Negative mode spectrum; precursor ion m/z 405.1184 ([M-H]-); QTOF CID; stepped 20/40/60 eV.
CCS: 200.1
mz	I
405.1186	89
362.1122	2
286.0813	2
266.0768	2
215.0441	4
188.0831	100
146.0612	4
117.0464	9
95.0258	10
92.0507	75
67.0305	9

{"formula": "C19H17F3N4O3", "rdbe": "12", "smiles": "CC1NC(C(=O)Nc2cccc(OCC(F)(F)F)c2)=NN(c2ccccc2)C1=O", "name": "5-methyl-6-oxo-1-phenyl-N-[3-(2,2,2-trifluoroethoxy)phenyl]-1,4,5,6-tetrahydro-1,2,4-triazine-3-carboxamide"}
